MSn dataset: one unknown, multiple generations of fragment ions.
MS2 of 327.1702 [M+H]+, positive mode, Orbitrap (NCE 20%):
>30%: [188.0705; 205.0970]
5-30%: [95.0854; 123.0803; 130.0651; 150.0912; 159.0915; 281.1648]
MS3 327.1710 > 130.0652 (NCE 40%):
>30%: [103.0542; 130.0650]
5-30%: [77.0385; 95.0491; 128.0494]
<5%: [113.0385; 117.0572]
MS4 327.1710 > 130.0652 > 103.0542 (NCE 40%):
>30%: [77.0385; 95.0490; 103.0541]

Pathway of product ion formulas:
C19H23N2O3+ -(C10H15NO3)-> C9H8N+ -(CHN)-> C8H7+
{"formula": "C19H22N2O3", "smiles": "O=C(CC1=CCCCC1)NC(Cc1c[nH]c2ccccc12)C(=O)O"}
